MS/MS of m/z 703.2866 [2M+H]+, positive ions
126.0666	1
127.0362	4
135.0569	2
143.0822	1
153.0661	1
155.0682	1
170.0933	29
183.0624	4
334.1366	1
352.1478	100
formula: C17H19F2N3O3
smiles: O=C(CCCc1cc(F)ccc1F)NC1COCC1Oc1cn[nH]c1
instrument: Bruker timsTOF Pro 2
collision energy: stepped 20/40/60 eV
ccs: 247.9
